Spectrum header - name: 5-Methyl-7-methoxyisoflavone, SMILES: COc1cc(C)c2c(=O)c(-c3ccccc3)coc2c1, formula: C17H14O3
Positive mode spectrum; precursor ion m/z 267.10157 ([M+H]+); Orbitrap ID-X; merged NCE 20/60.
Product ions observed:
# intense (above 30% of base peak)
223.07594 [C15H11O2+], 267.10201 [C17H15O3+]
# moderate (5-30%)
91.05411, 103.05414, 165.05475, 178.07799 [C14H10+], 179.08577 [C14H11+], 181.06504, 196.08851, 224.08375 [C15H12O2+]
# faint (below 5%)
95.04900, 165.07017, 167.08567, 211.11224
